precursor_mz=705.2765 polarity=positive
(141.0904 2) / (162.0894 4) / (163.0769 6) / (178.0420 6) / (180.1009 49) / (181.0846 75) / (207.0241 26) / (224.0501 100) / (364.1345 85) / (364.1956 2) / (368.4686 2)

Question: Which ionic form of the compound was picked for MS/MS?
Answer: [2M+Na]+
Question: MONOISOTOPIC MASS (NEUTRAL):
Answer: 341.1439
Question: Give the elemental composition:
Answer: C17H21F2NO4
Question: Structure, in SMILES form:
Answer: CC(NC(=O)CCC1CCCCO1)(C(=O)O)c1cc(F)ccc1F
Question: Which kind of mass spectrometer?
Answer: Bruker timsTOF Pro 2
Question: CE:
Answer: 60 eV
Question: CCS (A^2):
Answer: 247.9
